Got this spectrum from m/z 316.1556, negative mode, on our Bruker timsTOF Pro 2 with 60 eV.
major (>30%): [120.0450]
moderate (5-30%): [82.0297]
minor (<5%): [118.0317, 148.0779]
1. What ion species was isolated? [M-H]-
2. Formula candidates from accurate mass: C10H25ClFN5O3 (-0.4 ppm), C18H23NO4 (+0.5 ppm), C13H26F3NO2S (-2.4 ppm), C8H24FN7O3S (-5.2 ppm), C16H28FNS2 (-5.8 ppm); 26 CHNOPSFCl formulas within 10 ppm
3. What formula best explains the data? C18H23NO4
4. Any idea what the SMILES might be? O=C(O)c1cccc(C(=O)N2CCC(OC3CCCC3)CC2)c1
